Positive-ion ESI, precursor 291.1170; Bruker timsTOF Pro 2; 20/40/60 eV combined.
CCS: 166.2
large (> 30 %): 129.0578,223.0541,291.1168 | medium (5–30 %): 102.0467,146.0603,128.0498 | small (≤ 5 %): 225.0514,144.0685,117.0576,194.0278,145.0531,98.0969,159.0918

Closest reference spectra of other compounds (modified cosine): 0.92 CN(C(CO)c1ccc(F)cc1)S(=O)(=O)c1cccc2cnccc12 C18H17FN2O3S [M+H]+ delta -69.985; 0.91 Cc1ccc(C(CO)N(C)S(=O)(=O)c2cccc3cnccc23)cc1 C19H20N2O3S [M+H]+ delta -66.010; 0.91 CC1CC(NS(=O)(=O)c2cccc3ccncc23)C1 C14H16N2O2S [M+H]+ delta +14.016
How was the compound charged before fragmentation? [M+H]+
Possible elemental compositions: C10H21F2O5P (+0.9 ppm), C15H18N2O2S (+2.8 ppm), C10H19ClN6S (+5.8 ppm); 38 CHNOPSFCl formulas within 10 ppm
Write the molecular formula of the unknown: C15H18N2O2S
Note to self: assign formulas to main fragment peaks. 223.0541 C10H11N2O2S+; 129.0578 C9H7N+; 128.0498 C9H6N+
RDBE: 8
What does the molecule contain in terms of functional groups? sulfonamide, benzene ring, pyridine
Write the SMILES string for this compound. CC(C1CC1)N(C)S(=O)(=O)c1cccc2ccncc12
